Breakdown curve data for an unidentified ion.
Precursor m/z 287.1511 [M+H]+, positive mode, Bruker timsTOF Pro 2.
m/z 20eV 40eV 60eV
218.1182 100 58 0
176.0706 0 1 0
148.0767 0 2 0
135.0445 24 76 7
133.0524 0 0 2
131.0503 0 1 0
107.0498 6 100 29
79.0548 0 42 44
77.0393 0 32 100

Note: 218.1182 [C13H16NO2+] is the top peak at low CE, replaced by 77.0393 [C6H5+] once the energy is high.
formula: C15H18N4O2
smiles: O=C(c1ccoc1C1CC1)N1CCCC1Cn1cncn1
